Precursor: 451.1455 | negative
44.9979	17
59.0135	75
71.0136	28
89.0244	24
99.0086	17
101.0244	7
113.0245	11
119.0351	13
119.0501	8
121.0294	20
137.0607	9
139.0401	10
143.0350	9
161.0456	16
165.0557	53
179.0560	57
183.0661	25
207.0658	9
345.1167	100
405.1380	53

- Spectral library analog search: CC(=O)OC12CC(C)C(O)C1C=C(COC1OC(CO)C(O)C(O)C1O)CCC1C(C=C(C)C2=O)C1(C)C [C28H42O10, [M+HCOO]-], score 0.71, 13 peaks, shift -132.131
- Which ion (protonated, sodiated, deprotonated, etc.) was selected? [M+HCOO]-
- Empirical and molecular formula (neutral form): C17H26O11
- Assign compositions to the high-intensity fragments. 179.0560 C6H11O6-; 165.0557 C9H9O3-; 59.0135 C2H3O2-
- Chemical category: Terpene glycosides
- Which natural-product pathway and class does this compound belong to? Terpenoids / Monoterpenoids / Iridoids monoterpenoids
- Give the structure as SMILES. C1C(O)C2(O)C=COC(OC3OC(CO)C(O)C(O)C3O)C2C1(C)OC(C)=O
- Name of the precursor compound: 8-O-Acetylharpagide
- Instrument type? Orbitrap ID-X
- Energy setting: NCE 15/20/60 merged
